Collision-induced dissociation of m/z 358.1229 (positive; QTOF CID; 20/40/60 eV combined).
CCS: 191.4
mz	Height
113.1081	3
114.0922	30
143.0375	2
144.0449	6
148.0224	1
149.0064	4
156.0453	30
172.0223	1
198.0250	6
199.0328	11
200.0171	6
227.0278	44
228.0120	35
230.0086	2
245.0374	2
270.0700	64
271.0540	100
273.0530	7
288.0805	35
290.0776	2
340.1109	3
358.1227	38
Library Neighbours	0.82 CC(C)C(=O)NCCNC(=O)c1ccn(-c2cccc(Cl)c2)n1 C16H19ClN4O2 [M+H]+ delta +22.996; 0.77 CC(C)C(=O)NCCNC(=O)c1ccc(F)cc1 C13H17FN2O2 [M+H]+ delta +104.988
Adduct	[M+H]+
Formula	C18H19N3O3S
Precursor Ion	C18H20N3O3S+
Smiles	CC(C)C(=O)NCCNC(=O)c1csc(-c2cc3ccccc3o2)n1
